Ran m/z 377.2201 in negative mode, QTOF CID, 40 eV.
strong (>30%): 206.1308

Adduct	[M+HCOO]-
Formula	C18H28N4O2
Smiles	CC(N)c1ccc(C(=O)NCCNC(=O)NC2CCCCC2)cc1
